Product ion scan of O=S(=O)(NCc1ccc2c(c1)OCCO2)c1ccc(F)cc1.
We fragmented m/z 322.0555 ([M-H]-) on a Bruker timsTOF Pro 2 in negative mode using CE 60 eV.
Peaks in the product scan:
63.962 [0.08] 95.031 [1.00] 111.026 [0.08] 158.992 [0.26]
Collision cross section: 173.9
